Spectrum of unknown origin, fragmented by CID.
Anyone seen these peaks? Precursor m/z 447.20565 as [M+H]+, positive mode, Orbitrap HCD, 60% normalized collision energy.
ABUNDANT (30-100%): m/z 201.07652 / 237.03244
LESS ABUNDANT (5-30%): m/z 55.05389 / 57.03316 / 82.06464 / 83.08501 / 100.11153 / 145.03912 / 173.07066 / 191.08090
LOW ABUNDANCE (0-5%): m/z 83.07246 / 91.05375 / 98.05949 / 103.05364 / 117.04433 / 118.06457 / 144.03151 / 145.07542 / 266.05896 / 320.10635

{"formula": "C22H30N4O4S", "smiles": "CCc1nc(-c2ccc(S(=O)(=O)N3CCC(C(=O)NC4CCCCC4)CC3)cc2)no1", "name": "N-CYCLOHEXYL-1-[4-(5-ETHYL-1,2,4-OXADIAZOL-3-YL)BENZENESULFONYL]PIPERIDINE-4-CARBOXAMIDE"}
